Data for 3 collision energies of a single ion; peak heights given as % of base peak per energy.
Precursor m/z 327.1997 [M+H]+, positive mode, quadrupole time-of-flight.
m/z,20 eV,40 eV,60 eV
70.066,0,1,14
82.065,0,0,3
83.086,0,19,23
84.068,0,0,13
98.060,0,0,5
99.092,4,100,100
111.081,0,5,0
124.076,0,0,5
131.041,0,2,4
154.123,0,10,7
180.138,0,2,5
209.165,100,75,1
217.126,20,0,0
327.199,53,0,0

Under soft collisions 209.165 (C12H21N2O+) leads; under hard collisions 99.092 (C5H11N2+) leads.
1. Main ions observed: 217.126 C9H15F2N4+, 209.165 C12H21N2O+, 99.092 C5H11N2+, 84.068 C4H8N2+, 83.086 C6H11+, 70.066 C4H8N+
2. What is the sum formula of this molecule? C16H24F2N4O
3. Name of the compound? 1-{[1-(difluoromethyl)-1H-imidazol-2-yl]methyl}-4-(3,3-dimethylcyclobutanecarbonyl)piperazine
4. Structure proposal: CC1(C)CC(C(=O)N2CCN(Cc3nccn3C(F)F)CC2)C1
